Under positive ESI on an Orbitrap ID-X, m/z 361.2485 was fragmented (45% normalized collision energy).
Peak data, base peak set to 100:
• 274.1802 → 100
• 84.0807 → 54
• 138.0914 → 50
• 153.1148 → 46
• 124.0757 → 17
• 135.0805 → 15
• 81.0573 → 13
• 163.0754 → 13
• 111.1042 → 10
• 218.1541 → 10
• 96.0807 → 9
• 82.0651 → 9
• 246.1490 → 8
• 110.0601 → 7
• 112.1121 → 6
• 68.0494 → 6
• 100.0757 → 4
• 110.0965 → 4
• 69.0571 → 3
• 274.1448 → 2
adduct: [M+H]+
candidate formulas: C21H32N2O3 (-0.2 ppm), C14H29FN8O2 (+4.1 ppm), C19H37O4P (-4.8 ppm); 11 CHNOPSFCl formulas within 5 ppm
formula: C21H32N2O3
fragments: 274.1802 C17H24NO2+; 138.0914 C8H12NO+; 84.0807 C5H10N+
diagnostic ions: 84.0807 = tetrahydropyridinium (piperidine type)
class: N-acylpiperidines
groups: amide; tertiary amine; benzene ring; piperidine; morpholine
smiles: Cc1cc(C)cc(OCC(=O)N2CCCCC2CCN2CCOCC2)c1
